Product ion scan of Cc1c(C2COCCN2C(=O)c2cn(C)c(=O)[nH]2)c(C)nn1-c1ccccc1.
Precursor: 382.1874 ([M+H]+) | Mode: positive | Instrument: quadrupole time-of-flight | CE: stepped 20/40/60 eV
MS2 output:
abundant (over 30%) at m/z 125.0356	210.0879	215.1182	382.1881.
less abundant (5 to 30%) at m/z 118.0658	124.0515	168.0776	173.1079.
CCS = 197.9
